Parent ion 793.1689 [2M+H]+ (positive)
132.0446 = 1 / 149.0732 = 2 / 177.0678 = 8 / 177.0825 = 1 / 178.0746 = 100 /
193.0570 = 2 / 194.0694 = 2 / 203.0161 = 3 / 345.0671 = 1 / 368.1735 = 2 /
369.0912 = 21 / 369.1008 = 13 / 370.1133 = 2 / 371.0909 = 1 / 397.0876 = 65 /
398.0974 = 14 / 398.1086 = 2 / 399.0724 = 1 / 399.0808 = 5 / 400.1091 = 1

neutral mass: 396.0791
formula: C17H17FN2O6S
name: 2-fluoro-4,5-dimethoxy-N-(2-methyl-3-oxo-3,4-dihydro-2H-1,4-benzoxazin-6-yl)benzene-1-sulfonamide
smiles: COc1cc(F)c(S(=O)(=O)Nc2ccc3c(c2)NC(=O)C(C)O3)cc1OC
instrument: Bruker timsTOF Pro 2
collision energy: 40 eV
ccs: 263.0
